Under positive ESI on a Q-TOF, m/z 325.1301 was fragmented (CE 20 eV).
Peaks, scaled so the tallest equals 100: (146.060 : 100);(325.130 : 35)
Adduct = [M+H]+
Formula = C17H16N4O3
Smiles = c1(C2CC2)nc(C(=O)NCc2ccc3c(c2)CNC3=O)cc(=O)[nH]1
